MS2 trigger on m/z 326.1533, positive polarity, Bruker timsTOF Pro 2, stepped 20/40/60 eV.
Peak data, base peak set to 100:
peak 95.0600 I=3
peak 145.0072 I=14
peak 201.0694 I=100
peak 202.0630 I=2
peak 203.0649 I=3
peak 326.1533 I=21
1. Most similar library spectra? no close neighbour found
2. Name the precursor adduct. [M+H-H2O]+
3. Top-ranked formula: C15H25N3O4S
4. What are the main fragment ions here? 201.0694 C8H13N2O2S+, 145.0072 C4H5N2O2S+, 95.0600 C5H7N2+
5. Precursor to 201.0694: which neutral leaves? C7H11NO
6. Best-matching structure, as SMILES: CCCCn1cc(S(=O)(=O)N2CCCC(CC(=O)O)C2)c(C)n1
